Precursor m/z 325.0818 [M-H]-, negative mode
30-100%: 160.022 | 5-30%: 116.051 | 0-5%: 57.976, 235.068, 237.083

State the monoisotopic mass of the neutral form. 326.0889. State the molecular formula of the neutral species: C18H15FN2OS. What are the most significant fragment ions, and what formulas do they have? 160.022 C9H6NS-; 116.051 C8H6N-. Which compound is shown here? N-(4-fluorophenyl)-3-(2-quinolinylsulfanyl)propanamide. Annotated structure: O=C(CCSc1ccc2ccccc2n1)Nc1ccc(F)cc1. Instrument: Orbitrap ID-X, MSn scans merged into one pseudo-MS2. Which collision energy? NCE 15/20/40/60 merged.
